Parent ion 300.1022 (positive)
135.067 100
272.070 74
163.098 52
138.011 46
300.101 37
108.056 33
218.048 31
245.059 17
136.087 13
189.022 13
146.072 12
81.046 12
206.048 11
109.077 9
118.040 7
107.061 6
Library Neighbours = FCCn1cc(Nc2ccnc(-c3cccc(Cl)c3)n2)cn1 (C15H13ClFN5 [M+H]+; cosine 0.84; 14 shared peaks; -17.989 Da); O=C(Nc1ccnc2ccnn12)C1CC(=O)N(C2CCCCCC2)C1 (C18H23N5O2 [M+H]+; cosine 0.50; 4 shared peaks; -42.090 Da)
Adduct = [M+H]+
Formula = C15H14ClN5
Precursor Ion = C15H15ClN5+
Fragments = 272.070 C13H11ClN5+, 206.048 C10H9ClN3+, 189.022 C10H6ClN2+, 108.056 C5H6N3+, 81.046 C4H5N2+
Smiles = n1(CC)cc(Nc2ccnc(-c3cccc(Cl)c3)n2)cn1
Instrument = Bruker timsTOF Pro 2
Collision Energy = 40 eV
Ccs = 175.9
